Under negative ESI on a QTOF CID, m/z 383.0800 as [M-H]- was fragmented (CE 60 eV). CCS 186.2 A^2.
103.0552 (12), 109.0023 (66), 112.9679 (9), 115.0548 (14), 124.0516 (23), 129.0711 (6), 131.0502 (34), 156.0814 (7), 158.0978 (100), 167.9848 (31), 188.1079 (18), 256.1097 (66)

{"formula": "C16H15F3N4O2S", "precursor_ion": "C16H14F3N4O2S-", "smiles": "O=C(Nc1nnc(C(F)(F)F)s1)N1CCOC2(CCc3ccccc32)C1", "name": "N-[5-(trifluoromethyl)-1,3,4-thiadiazol-2-yl]-2,3-dihydrospiro[indene-1,2'-morpholine]-4'-carboxamide"}
